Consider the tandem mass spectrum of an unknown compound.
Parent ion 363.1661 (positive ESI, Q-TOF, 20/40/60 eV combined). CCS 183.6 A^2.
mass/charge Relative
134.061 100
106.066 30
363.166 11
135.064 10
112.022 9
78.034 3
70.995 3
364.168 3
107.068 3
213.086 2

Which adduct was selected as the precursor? [M+H]+. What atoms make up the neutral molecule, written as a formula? C18H23FN4OS. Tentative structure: c1(CN2CC(F)CC2CNC(=O)CCc2ccccn2)csc(C)n1.
